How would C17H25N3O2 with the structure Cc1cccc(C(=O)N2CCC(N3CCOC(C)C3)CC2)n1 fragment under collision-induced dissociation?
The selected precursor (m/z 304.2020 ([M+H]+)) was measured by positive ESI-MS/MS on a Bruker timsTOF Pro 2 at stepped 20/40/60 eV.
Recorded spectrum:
BIG PEAKS (over 30%): [92.050 [C6H6N+],203.119 [C12H15N2O+],304.203 [C17H26N3O2+]]
MID-SIZE PEAKS (5 to 30%): [120.045 [C7H6NO+],149.071 [C8H9N2O+],221.129]
SMALL PEAKS (up to 5%): [65.039 [C5H5+],84.081 [C5H10N+],122.061 [C7H8NO+],140.107 [C8H14NO+]]
Ion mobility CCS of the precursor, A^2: 165.0
